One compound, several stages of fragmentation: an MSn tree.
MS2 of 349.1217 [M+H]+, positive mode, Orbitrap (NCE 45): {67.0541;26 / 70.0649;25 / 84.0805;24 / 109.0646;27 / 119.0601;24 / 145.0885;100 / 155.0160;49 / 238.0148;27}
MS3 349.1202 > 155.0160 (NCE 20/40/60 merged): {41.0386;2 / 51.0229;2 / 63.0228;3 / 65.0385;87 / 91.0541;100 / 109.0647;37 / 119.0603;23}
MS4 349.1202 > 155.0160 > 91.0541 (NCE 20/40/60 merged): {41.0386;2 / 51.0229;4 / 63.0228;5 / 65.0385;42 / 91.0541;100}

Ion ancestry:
C17H21N2O4S+ -(C10H14N2O2)-> C7H7O2S+ -(O2S)-> C7H7+
{"formula": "C17H20N2O4S", "smiles": "Cc1ccc(S(=O)(=O)n2ccc(C(=O)N3CCC(CO)C3)c2)cc1"}
